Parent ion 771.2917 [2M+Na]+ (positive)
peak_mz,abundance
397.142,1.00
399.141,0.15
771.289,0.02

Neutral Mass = 374.1510
Formula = C19H23ClN4O2
Precursor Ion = C38H46Cl2N8NaO4+
Rdbe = 10
Instrument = Bruker timsTOF Pro 2
Collision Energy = 20/40/60 eV combined
Ccs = 265.3
